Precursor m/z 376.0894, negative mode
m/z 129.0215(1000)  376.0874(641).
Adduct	[M-H]-
Neutral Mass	377.0965
Formula	C18H20ClN3O2S
Groups	sulfonamide; benzene ring; pyrazole; aryl chloride
Smiles	Cc1ccc2cc(S(=O)(=O)NCCn3nc(C)c(Cl)c3C)ccc2c1
Instrument	Orbitrap ID-X
Collision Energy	20% (normalized)
